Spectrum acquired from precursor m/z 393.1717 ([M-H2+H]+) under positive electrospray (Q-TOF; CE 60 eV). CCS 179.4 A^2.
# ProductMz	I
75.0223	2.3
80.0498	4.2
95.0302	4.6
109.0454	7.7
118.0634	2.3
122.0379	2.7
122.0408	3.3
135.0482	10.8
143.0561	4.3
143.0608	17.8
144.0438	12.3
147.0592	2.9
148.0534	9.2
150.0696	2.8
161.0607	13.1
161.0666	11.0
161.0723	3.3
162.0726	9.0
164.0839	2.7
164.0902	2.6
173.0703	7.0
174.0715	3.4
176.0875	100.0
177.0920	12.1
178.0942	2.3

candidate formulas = C22H23FN4O2 (-1.1 ppm), C14H30ClF3N4OS (+5.0 ppm), C18H19FN10 (+5.7 ppm); 99 CHNOPSFCl formulas within 10 ppm
formula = C22H23FN4O2
precursor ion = C22H22FN4O2+
fragments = 176.0875 C11H11FN+; 144.0438 C9H6NO+; 143.0608 C9H7N2+
rdbe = 13
smiles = Cc1cccc2c(=O)n(CC(=O)NCC3CCN(c4ccc(F)cc4)C3)cnc12
name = N-{[1-(4-fluorophenyl)pyrrolidin-3-yl]methyl}-2-(8-methyl-4-oxo-3,4-dihydroquinazolin-3-yl)acetamide
